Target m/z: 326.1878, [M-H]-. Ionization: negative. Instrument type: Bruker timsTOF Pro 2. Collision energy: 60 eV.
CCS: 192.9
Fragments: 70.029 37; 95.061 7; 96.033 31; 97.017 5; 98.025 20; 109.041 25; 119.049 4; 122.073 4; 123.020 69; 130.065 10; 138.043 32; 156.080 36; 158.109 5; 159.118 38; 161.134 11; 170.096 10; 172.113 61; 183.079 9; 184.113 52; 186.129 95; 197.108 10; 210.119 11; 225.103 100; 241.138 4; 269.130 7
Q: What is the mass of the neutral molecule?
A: 327.1947
Q: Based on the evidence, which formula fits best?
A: C19H25N3O2
Q: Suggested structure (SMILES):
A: Cc1noc(C)c1NC(=O)N1CCc2ccc(C(C)(C)C)cc2C1
